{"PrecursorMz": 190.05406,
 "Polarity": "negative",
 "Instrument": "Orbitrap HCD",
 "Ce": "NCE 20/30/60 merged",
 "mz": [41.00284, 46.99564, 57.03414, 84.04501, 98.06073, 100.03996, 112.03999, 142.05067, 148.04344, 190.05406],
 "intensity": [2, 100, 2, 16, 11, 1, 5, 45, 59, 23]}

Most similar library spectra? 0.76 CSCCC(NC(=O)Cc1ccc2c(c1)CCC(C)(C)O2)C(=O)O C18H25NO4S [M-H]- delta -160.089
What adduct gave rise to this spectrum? [M-H]-
So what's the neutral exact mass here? 191.0616
Formulas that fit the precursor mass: C7H13NO3S (-1.5 ppm), C5H7F2N5O (-2.8 ppm), C8H6FN5 (+3.2 ppm)
Chemical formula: C7H13NO3S
Which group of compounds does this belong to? Amino acids, peptides, and analogues
Annotated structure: CSCCC(NC(C)=O)C(=O)O
Identity: N-Acetyl-L-methionine
